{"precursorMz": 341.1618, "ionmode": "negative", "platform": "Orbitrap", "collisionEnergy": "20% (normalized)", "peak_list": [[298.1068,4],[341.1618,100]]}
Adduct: [M-H]-
Neutral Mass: 342.1692
Precursor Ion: C18H21N4O3-
Formula: C18H22N4O3
Rdbe: 10
Smiles: n1c(NC(=O)c2ccc(OC(C)C)cc2)c2c(n1C)NC(=O)CC2C
